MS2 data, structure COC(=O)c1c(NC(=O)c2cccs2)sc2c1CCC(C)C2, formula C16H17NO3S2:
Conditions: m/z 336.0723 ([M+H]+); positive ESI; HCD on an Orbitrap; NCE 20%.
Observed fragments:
304.0464 (999, C15H14NO2S2+), 336.0726 (403, C16H18NO3S2+), 110.9898 (185, C5H3OS+), 91.0539 (69), 258.0537 (28)
